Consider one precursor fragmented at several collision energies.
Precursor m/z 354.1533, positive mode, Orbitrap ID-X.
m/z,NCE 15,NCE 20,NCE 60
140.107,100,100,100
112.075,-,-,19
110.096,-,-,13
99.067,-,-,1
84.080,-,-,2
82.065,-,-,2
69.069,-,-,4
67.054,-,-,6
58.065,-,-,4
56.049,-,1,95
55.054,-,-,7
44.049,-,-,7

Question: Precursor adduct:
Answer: [M+H]+
Question: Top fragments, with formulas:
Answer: 140.107 C8H14NO+; 112.075 C6H10NO+; 110.096 C7H12N+; 56.049 C3H6N+
Question: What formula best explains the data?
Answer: C16H18F3N5O
Question: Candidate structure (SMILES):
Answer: FC(F)(F)c1ccc(-n2nnnc2CN2CCOC3(CCC3)C2)cc1
